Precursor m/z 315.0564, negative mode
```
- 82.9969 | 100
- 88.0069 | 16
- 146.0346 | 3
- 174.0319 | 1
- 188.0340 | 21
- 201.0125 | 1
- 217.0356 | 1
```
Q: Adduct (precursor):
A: [M-H]-
Q: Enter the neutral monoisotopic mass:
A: 316.0630
Q: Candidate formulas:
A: C14H12N4O3S (+2.1 ppm), C13H14ClF5O (-5.2 ppm), C11H14Cl2N6O (+9.7 ppm); 78 CHNOPSFCl formulas within 10 ppm
Q: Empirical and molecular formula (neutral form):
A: C14H12N4O3S
Q: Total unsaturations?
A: 11
Q: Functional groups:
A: amide, pyridine, thiophene, pyrimidine
Q: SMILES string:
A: Cn1c(=O)c2cc(NC(=O)c3cccs3)cnc2n(C)c1=O
Q: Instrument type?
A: Bruker timsTOF Pro 2
Q: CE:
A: 60 eV
Q: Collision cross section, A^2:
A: 172.0
